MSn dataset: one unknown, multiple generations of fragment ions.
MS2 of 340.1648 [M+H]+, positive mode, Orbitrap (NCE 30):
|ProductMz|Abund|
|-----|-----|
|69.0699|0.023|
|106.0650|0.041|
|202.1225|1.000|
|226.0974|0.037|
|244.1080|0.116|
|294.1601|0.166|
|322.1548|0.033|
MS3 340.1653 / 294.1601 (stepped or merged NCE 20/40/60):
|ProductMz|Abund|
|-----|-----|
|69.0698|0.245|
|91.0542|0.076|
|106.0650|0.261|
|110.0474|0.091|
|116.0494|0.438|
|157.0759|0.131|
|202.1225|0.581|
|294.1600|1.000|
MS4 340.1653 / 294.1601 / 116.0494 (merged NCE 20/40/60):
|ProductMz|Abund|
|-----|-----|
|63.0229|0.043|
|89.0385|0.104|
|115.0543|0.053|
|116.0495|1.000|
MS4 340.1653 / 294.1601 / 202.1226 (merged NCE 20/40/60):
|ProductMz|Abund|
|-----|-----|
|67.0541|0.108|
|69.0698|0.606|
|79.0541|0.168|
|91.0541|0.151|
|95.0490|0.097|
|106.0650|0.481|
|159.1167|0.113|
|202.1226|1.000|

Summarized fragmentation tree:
C19H22N3O3+, minus CH2O2 gives C18H20N3O+, minus C10H14N2O gives C8H6N+
C19H22N3O3+, minus CH2O2 gives C18H20N3O+, minus C5H4N2 gives C13H16NO+
{"formula": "C19H21N3O3", "smiles": "O=C(O)c1cccc(NCc2cccc(NC(=O)C3CCCC3)c2)n1"}
